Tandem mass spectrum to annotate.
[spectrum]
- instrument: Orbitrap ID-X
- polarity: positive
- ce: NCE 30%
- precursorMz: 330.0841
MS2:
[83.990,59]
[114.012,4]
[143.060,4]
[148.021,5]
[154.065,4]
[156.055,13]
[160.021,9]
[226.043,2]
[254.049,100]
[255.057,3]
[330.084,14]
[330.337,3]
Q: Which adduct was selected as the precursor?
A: [M+H]+
Q: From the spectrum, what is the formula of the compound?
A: C15H15N5S2
Q: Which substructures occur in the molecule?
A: thioether, benzene ring, indole
Q: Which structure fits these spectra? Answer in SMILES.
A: CCCSCc1nnc2sc(-c3cc4ccccc4[nH]3)nn12
